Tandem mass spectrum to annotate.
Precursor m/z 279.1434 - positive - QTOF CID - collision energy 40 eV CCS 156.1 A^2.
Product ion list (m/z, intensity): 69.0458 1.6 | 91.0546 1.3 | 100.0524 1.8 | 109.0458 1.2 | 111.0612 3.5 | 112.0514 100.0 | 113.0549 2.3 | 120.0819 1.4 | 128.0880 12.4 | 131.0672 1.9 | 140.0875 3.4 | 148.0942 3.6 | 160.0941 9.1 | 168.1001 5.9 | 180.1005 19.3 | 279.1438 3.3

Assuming [M+H]+, subtracting the adduct gives 279.1434 - 1.0073 = 278.1361 Da for the neutral.
Considering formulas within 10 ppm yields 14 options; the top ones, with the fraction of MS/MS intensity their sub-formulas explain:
C11H17F3N4O +2.4 ppm, 97%
C8H19ClN8O -3.3 ppm, 59%
C9H14N10O +3.3 ppm, 85%
C13H18N4O3 -6.4 ppm, 62%
C8H18N6O5 +8.1 ppm, 72%
m/z 128.0880 fits C7H11FN+ from C11H17F3N4O but has no sub-formula in C9H14N10O.
C11H17F3N4O (+2.4 ppm, RDBE 4) gives the best fit to the product ions.
Subformula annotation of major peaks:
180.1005 C8H13F3N+, loss of C3H5N3O
168.1001 C7H13F3N+, loss of C4H5N3O
160.0941 C8H12F2N+, loss of C3H6FN3O
128.0880 C7H11FN+, loss of C4H7F2N3O
112.0514 C4H6N3O+, loss of C7H12F3N
Substructures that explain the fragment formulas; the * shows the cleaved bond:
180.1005 *CN1CCC(C(F)(F)F)C1(C)C
168.1001 *N1CCC(C(F)(F)F)C1(C)C
112.0514 *Cc1nn(C)c(=O)[nH]1
These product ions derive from Cn1nc(CN2CCC(C(F)(F)F)C2(C)C)[nH]c1=O, molecular formula C11H17F3N4O.
